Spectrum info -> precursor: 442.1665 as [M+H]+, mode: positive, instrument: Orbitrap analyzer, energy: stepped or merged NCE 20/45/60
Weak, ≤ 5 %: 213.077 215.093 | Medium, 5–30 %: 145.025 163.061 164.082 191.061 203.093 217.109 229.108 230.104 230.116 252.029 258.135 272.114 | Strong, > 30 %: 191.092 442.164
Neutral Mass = 441.1601
Precursor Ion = C25H21FN5O2+
Fragments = 163.061 C7H7N4O+
Formula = C25H20FN5O2
Rdbe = 18
Groups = amide, benzene ring, pyrazole, pyrimidine, aryl fluoride
Smiles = O=C(NCCn1ncc2c(=O)n(Cc3ccc(F)cc3)cnc21)c1cccc2ccccc12
